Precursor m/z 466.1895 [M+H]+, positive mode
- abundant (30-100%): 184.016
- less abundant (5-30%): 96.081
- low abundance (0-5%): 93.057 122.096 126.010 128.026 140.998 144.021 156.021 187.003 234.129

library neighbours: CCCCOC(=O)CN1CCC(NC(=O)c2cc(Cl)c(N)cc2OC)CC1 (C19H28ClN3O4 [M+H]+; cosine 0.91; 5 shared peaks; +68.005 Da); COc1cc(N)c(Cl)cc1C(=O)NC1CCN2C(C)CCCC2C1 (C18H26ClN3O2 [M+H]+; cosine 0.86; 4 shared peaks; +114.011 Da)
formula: C23H29ClFN3O4
precursor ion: C23H30ClFN3O4+
fragments: 184.016 C8H7ClNO2+, 122.096 C8H12N+, 96.081 C6H10N+
class: Benzoic acids and derivatives
name: cisapride
smiles: COc1cc(N)c(Cl)cc1C(=O)NC1CCN(CCCOc2ccc(F)cc2)CC1OC
instrument: Orbitrap ID-X
collision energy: NCE 60
